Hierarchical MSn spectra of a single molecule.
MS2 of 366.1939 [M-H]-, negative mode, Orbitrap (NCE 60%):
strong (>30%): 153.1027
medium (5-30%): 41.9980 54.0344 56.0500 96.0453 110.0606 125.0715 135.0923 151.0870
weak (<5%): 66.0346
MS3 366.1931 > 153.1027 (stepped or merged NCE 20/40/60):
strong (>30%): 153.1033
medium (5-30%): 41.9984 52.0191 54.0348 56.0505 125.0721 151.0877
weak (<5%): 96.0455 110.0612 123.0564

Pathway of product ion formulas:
C20H24N5O2- -(C12H11N3O)-> C8H13N2O-
FORMULA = C20H25N5O2
SMILES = C1CC(C(=O)NC2CC2)N(C(=O)NCc2cnn(Cc3ccccc3)c2)C1
